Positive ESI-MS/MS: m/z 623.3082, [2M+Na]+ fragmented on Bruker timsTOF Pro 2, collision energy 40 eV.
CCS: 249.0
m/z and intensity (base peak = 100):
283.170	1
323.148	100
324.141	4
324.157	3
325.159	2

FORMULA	C16H20N4O2
PRECURSOR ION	C32H40N8NaO4+
FRAGMENTS	323.148 C16H20N4NaO2+
